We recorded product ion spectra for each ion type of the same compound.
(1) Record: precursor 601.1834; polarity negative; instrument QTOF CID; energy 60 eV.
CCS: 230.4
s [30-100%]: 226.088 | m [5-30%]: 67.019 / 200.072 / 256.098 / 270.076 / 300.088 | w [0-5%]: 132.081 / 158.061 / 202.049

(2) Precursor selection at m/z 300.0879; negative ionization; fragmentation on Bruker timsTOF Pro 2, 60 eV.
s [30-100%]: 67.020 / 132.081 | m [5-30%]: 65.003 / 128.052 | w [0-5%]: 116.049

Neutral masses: 301.0953 from 601.1834 as [2M-H]-; 301.0952 from 300.0879 as [M-H]-.
1. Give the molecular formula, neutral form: C16H15NO5
2. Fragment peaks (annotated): from the [M-H]- precursor, 132.081 C9H10N-; 128.052 C9H6N-; 116.049 C8H6N-; 67.020 C4H3O-; 65.003 C4HO-
3. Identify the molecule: rac-(1R,2R)-2-{4-[5-(hydroxymethyl)furan-3-amido]phenyl}cyclopropane-1-carboxylic acid
4. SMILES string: OCc1cc(C(=O)Nc2ccc(C3CC3C(=O)O)cc2)co1
